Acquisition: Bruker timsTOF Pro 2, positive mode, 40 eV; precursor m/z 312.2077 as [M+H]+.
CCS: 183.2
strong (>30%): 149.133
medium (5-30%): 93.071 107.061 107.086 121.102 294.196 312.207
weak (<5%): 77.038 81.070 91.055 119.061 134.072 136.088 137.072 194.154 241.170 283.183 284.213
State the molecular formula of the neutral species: C19H25N3O
Structure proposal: CC12CC3CC(C1)CC(C(=O)N1CCc4ncncc4C1)(C3)C2
